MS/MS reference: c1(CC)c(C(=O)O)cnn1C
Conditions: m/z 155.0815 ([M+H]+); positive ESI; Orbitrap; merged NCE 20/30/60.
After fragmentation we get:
BIG PEAKS [over 30%]:
83.060 [C4H7N2+] 111.091 [C6H11N2+] 155.081 [C7H11N2O2+]
MID-SIZE PEAKS [5 to 30%]:
42.034 56.049 81.044 [C4H5N2+] 95.060 [C5H7N2+] 109.076 [C6H9N2+]
